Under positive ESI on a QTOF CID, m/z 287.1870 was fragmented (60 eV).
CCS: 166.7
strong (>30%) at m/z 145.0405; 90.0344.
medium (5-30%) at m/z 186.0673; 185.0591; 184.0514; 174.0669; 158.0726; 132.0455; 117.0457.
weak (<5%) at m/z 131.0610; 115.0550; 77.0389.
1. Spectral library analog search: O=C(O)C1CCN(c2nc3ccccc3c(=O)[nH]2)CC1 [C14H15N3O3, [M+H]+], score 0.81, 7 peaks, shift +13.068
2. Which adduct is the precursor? [M+H]+
3. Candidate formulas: C16H22N4O (+1.3 ppm), C11H22F4N4 (+5.8 ppm), C15H26O5 (+5.9 ppm); 10 CHNOPSFCl formulas within 10 ppm
4. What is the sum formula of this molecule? C16H22N4O
5. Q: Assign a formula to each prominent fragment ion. 186.0673 C10H8N3O+; 185.0591 C10H7N3O+; 158.0726 C9H8N3+; 145.0405 C8H5N2O+; 117.0457 C7H5N2+
6. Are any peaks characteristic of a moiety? 77.0389 = phenyl
7. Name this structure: 2-[3-(diethylamino)pyrrolidin-1-yl]-3,4-dihydroquinazolin-4-one
8. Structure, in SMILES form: CCN(CC)C1CCN(c2nc3ccccc3c(=O)[nH]2)C1
